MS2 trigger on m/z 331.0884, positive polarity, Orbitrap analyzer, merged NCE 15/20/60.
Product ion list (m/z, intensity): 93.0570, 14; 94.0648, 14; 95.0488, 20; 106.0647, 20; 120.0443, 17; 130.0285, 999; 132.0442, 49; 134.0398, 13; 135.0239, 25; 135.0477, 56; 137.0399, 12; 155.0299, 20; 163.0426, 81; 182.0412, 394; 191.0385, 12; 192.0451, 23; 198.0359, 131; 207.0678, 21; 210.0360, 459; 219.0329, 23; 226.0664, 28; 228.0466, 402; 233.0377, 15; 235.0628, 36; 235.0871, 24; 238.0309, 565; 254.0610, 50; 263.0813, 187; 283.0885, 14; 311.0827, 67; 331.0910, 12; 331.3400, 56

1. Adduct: [M+H]+
2. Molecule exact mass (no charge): 330.0816
3. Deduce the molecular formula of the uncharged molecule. C17H12F2N2O3
4. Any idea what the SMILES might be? O=C(CN1C(=O)c2ccccc2C(F)(F)C1=O)Nc1ccccc1
